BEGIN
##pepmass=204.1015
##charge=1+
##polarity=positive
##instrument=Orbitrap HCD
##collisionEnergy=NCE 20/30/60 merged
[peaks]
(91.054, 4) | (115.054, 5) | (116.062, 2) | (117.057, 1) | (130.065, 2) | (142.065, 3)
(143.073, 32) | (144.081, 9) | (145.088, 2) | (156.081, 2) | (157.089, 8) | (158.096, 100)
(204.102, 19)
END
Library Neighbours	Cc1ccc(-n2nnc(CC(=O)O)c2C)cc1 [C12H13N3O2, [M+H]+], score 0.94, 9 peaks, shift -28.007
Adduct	[M+H]+
Neutral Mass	203.0946
Candidate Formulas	C12H13NO2 (-2.0 ppm), C7H14ClN5 (+2.2 ppm), C7H13F4NO (+4.4 ppm)
Formula	C12H13NO2
Precursor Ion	C12H14NO2+
Fragments	158.096 C11H12N+; 157.089 C11H11N+; 144.081 C10H10N+; 143.073 C10H9N+; 115.054 C9H7+
Smiles	Cc1ccc2[nH]c(C)c(CC(=O)O)c2c1
